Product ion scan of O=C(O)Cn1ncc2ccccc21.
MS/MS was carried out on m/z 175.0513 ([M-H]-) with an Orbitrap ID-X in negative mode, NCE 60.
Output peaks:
[44.9978 80];[102.0344 1000];[115.0296 244];[116.0376 110];
[117.0454 124];[129.0452 83];[130.0529 169];[131.0609 136]
